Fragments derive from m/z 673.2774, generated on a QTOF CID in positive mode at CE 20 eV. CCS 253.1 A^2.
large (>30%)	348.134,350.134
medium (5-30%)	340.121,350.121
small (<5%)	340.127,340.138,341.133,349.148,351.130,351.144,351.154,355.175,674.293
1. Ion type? [2M+Na]+
2. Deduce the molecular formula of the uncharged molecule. C17H24ClNO3
